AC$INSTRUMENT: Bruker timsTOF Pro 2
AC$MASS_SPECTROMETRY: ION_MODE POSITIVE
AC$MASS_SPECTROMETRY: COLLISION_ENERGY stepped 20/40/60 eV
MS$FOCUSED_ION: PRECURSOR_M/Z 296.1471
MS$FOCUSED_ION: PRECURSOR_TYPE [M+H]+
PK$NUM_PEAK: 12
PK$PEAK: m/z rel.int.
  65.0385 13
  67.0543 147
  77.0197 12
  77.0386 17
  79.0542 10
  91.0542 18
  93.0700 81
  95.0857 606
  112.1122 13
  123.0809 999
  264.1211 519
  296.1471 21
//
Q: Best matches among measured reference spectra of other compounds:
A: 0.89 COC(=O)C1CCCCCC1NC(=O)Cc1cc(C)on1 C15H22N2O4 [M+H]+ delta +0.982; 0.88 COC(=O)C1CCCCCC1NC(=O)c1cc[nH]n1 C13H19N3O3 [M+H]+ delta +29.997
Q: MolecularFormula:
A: C13H20F3NO3
Q: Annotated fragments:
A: 264.1211 C12H17F3NO2+; 123.0809 C8H11O+; 95.0857 C7H11+
Q: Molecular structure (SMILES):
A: N(C(=O)CCC(F)(F)F)C1CCCCCC1C(=O)OC
